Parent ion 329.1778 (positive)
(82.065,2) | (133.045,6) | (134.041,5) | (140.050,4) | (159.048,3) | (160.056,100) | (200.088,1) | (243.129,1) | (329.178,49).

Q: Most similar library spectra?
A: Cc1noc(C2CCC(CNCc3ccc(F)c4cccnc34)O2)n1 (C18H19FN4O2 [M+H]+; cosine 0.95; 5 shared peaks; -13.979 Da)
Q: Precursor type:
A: [M+H]+
Q: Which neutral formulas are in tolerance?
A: C18H21FN4O (+1.8 ppm), C17H25FO5 (+5.9 ppm), C13H27F2N2O3P (-6.7 ppm), C20H24O4 (+9.3 ppm); 40 CHNOPSFCl formulas within 10 ppm
Q: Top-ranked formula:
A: C18H21FN4O
Q: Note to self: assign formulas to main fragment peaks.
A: 160.056 C10H7FN+; 159.048 C10H6FN+
Q: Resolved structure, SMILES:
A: c1ccnc2c(CN3CCC(N4CCNC4=O)CC3)ccc(F)c12
Q: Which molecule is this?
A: 1-{1-[(5-fluoroquinolin-8-yl)methyl]piperidin-4-yl}imidazolidin-2-one
Q: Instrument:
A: Bruker timsTOF Pro 2
Q: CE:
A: stepped 20/40/60 eV
Q: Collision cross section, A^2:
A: 173.0
